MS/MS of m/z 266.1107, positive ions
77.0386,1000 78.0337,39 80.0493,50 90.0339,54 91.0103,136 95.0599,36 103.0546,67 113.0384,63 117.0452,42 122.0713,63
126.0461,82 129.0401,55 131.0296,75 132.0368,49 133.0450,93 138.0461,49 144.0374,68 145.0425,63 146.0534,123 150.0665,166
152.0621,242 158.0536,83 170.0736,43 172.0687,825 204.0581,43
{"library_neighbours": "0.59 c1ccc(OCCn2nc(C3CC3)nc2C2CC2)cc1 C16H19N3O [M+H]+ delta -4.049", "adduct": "[M+H]+", "neutral_mass": "265.1027", "candidate_formulas": "C8H19N5OS2 (+1.2 ppm), C13H13F2N3O (+2.8 ppm), C8H16FN5O2S (+9.6 ppm); 17 CHNOPSFCl formulas within 10 ppm", "formula": "C13H13F2N3O", "precursor_ion": "C13H14F2N3O+", "fragments": "172.0687 C7H8F2N3+, 158.0536 C6H6F2N3+, 152.0621 C7H7FN3+, 150.0665 C7H8N3O+, 146.0534 C5H6F2N3+, 144.0374 C5H4F2N3+, 126.0461 C5H5FN3+, 77.0386 C6H5+", "rdbe": "8", "smiles": "FC(F)(Oc1ccccc1)c1nnc2n1CCCC2", "instrument": "Bruker timsTOF Pro 2", "collision_energy": "60 eV", "ccs": "156.8"}
